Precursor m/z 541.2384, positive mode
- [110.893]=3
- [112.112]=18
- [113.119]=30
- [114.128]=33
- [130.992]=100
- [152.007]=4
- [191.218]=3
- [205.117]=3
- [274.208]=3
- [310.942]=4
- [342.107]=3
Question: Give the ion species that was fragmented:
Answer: [2M+H]+
Question: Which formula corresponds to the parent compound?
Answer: C11H18N4O2S
Question: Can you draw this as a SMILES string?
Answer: CCCC(C#N)(CCC)NS(=O)(=O)c1c[nH]cn1
Question: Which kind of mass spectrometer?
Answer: Bruker timsTOF Pro 2
Question: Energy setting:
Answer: 60 eV
Question: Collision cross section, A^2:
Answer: 223.9
